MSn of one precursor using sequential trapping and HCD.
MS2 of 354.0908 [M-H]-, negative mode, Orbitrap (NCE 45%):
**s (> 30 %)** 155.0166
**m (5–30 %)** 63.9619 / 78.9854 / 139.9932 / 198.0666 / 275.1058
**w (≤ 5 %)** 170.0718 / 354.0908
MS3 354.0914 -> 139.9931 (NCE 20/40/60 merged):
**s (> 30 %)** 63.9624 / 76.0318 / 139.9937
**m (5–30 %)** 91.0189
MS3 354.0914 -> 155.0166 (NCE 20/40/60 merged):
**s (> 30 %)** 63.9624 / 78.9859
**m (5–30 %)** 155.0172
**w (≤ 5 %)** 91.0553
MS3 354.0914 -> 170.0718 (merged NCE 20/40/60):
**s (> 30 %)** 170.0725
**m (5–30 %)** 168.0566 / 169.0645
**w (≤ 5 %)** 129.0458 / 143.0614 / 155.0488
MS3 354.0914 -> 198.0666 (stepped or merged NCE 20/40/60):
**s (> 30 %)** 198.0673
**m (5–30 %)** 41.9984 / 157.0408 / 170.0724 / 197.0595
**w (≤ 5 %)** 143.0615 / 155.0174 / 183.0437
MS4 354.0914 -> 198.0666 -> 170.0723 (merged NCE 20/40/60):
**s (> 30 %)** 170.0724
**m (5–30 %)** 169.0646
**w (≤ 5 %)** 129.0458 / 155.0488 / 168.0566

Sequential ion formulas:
C18H16N3O3S- -(C11H9N3O)-> C7H7O2S-
C18H16N3O3S- -(C8H8O3S)-> C10H8N3-
C18H16N3O3S- -(C7H8O2S)-> C11H8N3O- -(CO)-> C10H8N3-
Q: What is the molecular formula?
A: C18H17N3O3S
Q: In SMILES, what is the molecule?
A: Cn1ccnc1-c1cccc(NC(=O)c2ccc(S(C)(=O)=O)cc2)c1
